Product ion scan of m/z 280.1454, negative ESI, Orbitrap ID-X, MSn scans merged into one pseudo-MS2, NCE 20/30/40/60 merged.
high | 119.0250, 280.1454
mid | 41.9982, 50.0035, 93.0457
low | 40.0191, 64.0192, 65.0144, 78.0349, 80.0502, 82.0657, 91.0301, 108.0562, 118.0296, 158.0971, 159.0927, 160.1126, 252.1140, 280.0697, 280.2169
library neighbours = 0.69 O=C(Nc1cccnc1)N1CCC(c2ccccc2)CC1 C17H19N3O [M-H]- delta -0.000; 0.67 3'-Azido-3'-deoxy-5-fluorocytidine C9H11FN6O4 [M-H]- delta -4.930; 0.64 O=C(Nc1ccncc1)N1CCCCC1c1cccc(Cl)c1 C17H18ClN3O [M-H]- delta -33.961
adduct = [M-H]-
formula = C17H19N3O
fragments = 119.0250 C6H3N2O-; 93.0457 C5H5N2-; 41.9982 CNO-
smiles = O=C(Nc1ccncc1)N1CCCCC1c1ccccc1
